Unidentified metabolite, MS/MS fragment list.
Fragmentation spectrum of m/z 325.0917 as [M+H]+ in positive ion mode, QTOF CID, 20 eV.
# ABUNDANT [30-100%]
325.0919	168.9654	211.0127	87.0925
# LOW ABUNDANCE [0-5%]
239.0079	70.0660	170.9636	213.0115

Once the [M+H]+ adduct is accounted for, M = 325.0917 - 1.0073 = 324.0844 Da.
The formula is C15H21BrN2O (+2.2 ppm, RDBE 6).
Key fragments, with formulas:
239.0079 C11H12BrO+, loss of C4H10N2
211.0127 C10H12Br+, loss of C5H10N2O
168.9654 C7H6Br+, loss of C8H16N2O
87.0925 C4H11N2+, loss of C11H11BrO
Pretty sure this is 1-[(3R)-3-aminopyrrolidin-1-yl]-2-[(2-bromophenyl)methyl]butan-1-one, C15H21BrN2O, SMILES c1ccc(Br)c(CC(CC)C(=O)N2CCC(N)C2)c1.
